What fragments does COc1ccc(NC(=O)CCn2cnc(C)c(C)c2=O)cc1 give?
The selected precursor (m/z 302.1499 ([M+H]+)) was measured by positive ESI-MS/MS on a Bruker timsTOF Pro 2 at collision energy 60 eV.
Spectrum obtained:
High (over 30%)	122.0606 [C7H8NO+]
Mid (5 to 30%)	95.0497 [C6H7O+]; 125.0717 [C6H9N2O+]; 136.0767 [C8H10NO+]; 98.0606
Low (up to 5%)	77.0392 [C6H5+]; 93.0581 [C6H7N+]; 108.0576; 121.0528 [C7H7NO+]; 107.0369 [C6H5NO+]
Collision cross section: 176.2
